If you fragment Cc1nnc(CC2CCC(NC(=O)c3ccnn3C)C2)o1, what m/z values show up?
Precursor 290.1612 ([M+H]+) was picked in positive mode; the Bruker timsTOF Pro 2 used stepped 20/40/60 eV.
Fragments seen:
83.061	9	C4H7N2+
99.056	14	C4H7N2O+
109.040	100	C5H5N2O+
126.067	6	C5H8N3O+
126.092	6	C7H12NO+
165.102	88	C9H13N2O+
208.109	15	C10H14N3O2+
290.162	90	C14H20N5O2+
CCS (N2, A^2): 169.4
